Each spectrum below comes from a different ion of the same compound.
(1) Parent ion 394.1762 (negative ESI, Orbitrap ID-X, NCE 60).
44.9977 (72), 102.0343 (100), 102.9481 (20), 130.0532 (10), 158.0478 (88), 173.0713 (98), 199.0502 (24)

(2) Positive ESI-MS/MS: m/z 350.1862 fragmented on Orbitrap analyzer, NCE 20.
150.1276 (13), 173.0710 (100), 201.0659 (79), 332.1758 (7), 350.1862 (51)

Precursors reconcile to 349.1780 from 394.1762 as [M+HCOO]-, 349.1789 from 350.1862 as [M+H]+.
formula: C21H23N3O2
fragments: from the [M+HCOO]- precursor, 199.0502 C11H7N2O2-; 173.0713 C10H9N2O-; 158.0478 C9H6N2O-; 130.0532 C8H6N2-; 102.0343 C7H4N-
name: N-(4-butylphenyl)-2-(3-methyl-4-oxo-3,4-dihydrophthalazin-1-yl)acetamide
smiles: CCCCc1ccc(NC(=O)Cc2nn(C)c(=O)c3ccccc23)cc1
